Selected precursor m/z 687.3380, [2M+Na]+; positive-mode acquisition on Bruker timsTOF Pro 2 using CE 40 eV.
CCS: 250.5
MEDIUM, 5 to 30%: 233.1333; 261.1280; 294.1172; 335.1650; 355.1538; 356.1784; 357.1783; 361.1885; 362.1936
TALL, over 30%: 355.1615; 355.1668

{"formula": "C18H24N2O4", "smiles": "CC1CC(CO)CCN1C(=O)Cc1ccc(N2CCOC2=O)cc1"}
